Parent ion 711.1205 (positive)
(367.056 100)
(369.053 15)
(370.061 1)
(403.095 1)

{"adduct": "[2M+Na]+", "neutral_mass": "344.0665", "formula": "C14H17FN2O3S2", "instrument": "Bruker timsTOF Pro 2", "collision_energy": "20/40/60 eV combined", "ccs": "257.6"}
